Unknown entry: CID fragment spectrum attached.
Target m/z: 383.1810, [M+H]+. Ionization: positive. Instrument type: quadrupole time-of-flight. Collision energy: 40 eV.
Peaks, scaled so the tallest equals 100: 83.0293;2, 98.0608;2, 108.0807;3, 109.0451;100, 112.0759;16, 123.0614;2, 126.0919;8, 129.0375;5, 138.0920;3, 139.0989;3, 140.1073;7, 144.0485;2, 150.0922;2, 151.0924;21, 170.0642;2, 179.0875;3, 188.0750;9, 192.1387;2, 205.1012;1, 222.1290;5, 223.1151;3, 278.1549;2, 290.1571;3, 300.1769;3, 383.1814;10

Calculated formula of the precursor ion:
C19H28FN2O3S+
Neutral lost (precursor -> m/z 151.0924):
C9H16N2O3S
MolecularFormula:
C19H27FN2O3S
What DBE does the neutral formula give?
7
Moieties:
amide; benzene ring; morpholine; aryl fluoride
Best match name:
4-[4-(3-fluorophenyl)-2-methylbutanoyl]-9-imino-1-oxa-9lambda6-thia-4-azaspiro[5.5]undecan-9-one
Structure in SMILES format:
CC(CCc1cccc(F)c1)C(=O)N1CCOC2(CCS(=N)(=O)CC2)C1
